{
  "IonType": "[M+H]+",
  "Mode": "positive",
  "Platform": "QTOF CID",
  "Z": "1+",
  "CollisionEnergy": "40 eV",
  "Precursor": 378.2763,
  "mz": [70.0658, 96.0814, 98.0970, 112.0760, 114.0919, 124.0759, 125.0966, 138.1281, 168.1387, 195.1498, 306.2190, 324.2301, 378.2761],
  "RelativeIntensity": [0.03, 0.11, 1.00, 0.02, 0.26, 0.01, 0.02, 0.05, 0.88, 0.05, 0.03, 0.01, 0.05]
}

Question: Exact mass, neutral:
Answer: 377.2678
Question: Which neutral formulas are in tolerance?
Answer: C18H36FN3O4 (+0.1 ppm), C20H40ClNO3 (-1.7 ppm), C21H35N3O3 (+3.1 ppm), C18H39N3O3S (-5.8 ppm); 17 CHNOPSFCl formulas within 10 ppm
Question: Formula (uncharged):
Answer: C21H35N3O3
Question: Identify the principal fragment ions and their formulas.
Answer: 168.1387 C10H18NO+, 114.0919 C6H12NO+, 98.0970 C6H12N+
Question: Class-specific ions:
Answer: 70.0658 = pyrrolinium (proline/pyrrolidine immonium)
Question: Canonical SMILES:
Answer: O=C(CN1CCC(OCC2CC2)CC1)N1CCC(C(=O)N2CCCC2)CC1
